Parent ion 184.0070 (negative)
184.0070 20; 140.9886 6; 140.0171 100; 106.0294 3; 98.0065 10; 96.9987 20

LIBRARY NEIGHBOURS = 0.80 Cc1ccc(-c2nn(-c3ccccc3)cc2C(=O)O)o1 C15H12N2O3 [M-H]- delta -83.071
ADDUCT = [M-H]-
FORMULA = C7H7NO3S
FRAGMENTS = 140.9886 C5H3NO2S-; 140.0171 C6H6NOS-; 98.0065 C4H4NS-; 96.9987 C4H3NS-
SMILES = CC(=O)Nc1ccc(C(=O)O)s1
INSTRUMENT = Orbitrap ID-X
COLLISION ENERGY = NCE 20%
